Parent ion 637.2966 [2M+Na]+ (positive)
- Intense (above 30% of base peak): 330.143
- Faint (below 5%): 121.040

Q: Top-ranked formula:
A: C15H21N3O4
Q: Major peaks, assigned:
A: 330.143 C15H21N3NaO4+
Q: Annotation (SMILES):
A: C(=O)(CN1C(C(=O)O)CC2CCCCC21)Nc1cc(C)on1
Q: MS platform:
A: Bruker timsTOF Pro 2
Q: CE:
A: 40 eV
Q: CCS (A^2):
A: 258.0
